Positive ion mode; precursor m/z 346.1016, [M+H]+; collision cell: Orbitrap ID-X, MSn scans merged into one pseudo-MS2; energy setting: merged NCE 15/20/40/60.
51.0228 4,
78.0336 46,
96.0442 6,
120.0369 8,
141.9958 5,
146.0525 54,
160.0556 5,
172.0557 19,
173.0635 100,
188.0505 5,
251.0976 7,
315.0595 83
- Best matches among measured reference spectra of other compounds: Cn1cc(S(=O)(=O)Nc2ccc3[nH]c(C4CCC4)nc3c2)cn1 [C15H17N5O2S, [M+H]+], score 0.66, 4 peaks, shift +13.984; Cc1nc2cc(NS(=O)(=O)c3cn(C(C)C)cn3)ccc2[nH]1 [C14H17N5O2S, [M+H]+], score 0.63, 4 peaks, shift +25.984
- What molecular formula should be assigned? C17H16FN3O2S
- Neutral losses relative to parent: CH5N (methylamine) to 315.0595
- Chemical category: Pyrroles / Substituted pyrroles
- In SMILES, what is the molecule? CNCc1cc(-c2ccccc2F)n(S(=O)(=O)c2cccnc2)c1
- Known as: Vonoprazan
